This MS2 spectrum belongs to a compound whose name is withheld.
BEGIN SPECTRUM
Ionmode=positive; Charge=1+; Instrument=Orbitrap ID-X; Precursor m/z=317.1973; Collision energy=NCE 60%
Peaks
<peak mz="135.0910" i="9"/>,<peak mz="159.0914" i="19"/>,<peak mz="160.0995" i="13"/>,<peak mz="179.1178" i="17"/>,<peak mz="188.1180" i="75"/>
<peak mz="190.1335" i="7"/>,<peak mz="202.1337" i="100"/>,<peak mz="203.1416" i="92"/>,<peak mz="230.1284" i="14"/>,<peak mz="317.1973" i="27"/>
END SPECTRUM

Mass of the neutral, [M+H]+ basis: 317.1973 - 1.0073 = 316.1900 Da
Only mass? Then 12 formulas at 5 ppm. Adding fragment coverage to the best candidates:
C8H26FN8O2P 0.0 ppm, 97%
C17H24N4O2 +0.3 ppm, 100%
C9H26ClFN8O -0.6 ppm, 9%
C12H25ClN8 +3.0 ppm, 12%
Equal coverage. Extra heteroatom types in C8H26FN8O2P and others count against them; C17H24N4O2 stands (+0.3 ppm, RDBE 8).
The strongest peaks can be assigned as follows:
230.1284 C13H16N3O+, loss of morpholine (C4H9NO)
203.1416 C12H17N3+, loss of C5H8NO2
202.1337 C12H16N3+, loss of C5H9NO2
188.1180 C11H14N3+, loss of C6H11NO2
159.0914 C10H11N2+, loss of C7H14N2O2
Give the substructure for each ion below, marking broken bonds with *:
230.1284 *C(=O)CN(C)c1nc(C2CC2)nc2c1CCC2
203.1416 *CN(C)c1nc(C2CC2)nc2c1CCC2
202.1337 *CN(C)c1nc(C2CC2)nc2c1CCC2
188.1180 *N(C)c1nc(C2CC2)nc2c1CCC2
The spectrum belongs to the C17H24N4O2 compound CN(CC(=O)N1CCOCC1)c1nc(C2CC2)nc2c1CCC2.
